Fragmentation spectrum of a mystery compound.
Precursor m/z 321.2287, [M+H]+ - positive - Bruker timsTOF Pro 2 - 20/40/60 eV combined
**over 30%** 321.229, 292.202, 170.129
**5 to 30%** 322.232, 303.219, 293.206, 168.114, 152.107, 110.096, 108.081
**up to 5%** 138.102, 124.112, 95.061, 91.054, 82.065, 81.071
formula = C17H28N4O2
smiles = COCCn1nc(C)c(NC(=O)C2CC2C2CCNCC2)c1C
name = (1R,2S)-N-[1-(2-methoxyethyl)-3,5-dimethyl-1H-pyrazol-4-yl]-2-(piperidin-4-yl)cyclopropane-1-carboxamide
